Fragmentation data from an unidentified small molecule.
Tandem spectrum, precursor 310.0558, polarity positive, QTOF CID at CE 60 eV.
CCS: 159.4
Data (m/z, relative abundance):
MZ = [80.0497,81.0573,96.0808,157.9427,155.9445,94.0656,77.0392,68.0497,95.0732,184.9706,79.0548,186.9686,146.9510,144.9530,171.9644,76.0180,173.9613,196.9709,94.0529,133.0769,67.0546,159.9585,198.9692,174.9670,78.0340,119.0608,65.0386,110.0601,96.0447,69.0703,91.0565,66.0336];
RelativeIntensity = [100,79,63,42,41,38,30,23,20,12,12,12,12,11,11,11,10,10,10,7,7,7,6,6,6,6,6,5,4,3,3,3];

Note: [M+H]+ assumed; M = 310.0558 - 1.0073 = 309.0485 Da.
The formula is C13H16BrN3O (+2.7 ppm, RDBE 7).
Fragments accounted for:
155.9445 C5H3BrN+, loss of C8H14N2O
96.0808 C6H10N+, loss of C7H7BrN2O
94.0656 C6H8N+, loss of C7H9BrN2O
81.0573 C5H7N+, loss of C8H10BrN2O
80.0497 C5H6N+, loss of C8H11BrN2O
Here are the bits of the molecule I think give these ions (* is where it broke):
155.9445 *c1ccc(Br)cn1
80.0497 *c1ccc(*)nc1
Candidate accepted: Cc1noc(C)c1C(C)CNc1ccc(Br)cn1, C13H16BrN3O.
Stereochemistry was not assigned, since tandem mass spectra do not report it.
